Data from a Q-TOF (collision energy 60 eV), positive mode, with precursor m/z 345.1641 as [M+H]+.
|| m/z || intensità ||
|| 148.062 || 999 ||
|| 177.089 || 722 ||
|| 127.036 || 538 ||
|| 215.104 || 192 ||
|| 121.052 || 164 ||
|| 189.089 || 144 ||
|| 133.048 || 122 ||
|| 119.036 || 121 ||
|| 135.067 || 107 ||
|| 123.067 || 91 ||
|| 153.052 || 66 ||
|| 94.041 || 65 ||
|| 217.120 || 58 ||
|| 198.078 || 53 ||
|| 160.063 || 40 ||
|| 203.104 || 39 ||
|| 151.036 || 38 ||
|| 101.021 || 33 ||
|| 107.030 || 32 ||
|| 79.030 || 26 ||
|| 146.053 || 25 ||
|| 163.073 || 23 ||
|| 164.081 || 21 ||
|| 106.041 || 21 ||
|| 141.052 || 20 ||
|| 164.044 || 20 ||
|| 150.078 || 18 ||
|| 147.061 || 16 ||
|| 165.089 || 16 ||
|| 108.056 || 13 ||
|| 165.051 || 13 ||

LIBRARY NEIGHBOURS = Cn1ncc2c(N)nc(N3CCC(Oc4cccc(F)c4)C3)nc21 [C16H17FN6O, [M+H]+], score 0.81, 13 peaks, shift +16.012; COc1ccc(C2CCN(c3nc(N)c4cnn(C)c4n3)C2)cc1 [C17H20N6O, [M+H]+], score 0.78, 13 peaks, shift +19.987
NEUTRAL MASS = 344.1561
CANDIDATE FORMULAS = C17H18F2N6 (+2.1 ppm), C13H26F2N2O4S (-3.8 ppm), C18H23F3O3 (-9.0 ppm); 64 CHNOPSFCl formulas within 10 ppm
FORMULA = C17H18F2N6
SMILES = Cn1ncc2c(N)nc(N3CCC(Cc4ccc(F)c(F)c4)C3)nc21
